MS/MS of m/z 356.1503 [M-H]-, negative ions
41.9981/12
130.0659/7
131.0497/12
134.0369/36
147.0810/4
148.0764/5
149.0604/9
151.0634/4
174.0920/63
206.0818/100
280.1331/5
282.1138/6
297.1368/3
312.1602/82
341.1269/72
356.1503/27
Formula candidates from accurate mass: C20H23NO5 (-0.1 ppm), C18H25F2NO2S (+0.5 ppm), C15H26F3NO3S (-2.7 ppm), C14H24N5O4P (+2.8 ppm); 27 CHNOPSFCl formulas within 5 ppm
Neutral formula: C20H23NO5
Determine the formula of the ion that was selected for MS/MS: C20H22NO5-
Losses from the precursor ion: CH3 (a methyl radical) to 341.1269; CO2 (carbon dioxide) to 312.1602
Compound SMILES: COc1ccc(OC)c(C(C)NC(=O)CCc2ccc(C(=O)O)cc2)c1
Instrument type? Orbitrap ID-X
Collision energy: NCE 30%
